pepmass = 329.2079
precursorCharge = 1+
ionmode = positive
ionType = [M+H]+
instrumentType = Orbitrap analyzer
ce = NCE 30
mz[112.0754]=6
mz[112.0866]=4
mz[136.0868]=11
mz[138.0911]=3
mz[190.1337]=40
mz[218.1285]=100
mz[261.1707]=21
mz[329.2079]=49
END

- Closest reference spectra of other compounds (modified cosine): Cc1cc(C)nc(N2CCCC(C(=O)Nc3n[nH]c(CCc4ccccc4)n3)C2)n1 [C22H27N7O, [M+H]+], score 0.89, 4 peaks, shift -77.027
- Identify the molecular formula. C17H24N6O
- What's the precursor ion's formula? C17H25N6O+
- Which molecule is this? 1-(4,6-dimethyl-2-pyrimidinyl)-N-[2-(1H-pyrazol-1-yl)ethyl]-4-piperidinecarboxamide
- SMILES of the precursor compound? Cc1cc(C)nc(N2CCC(C(=O)NCCn3cccn3)CC2)n1
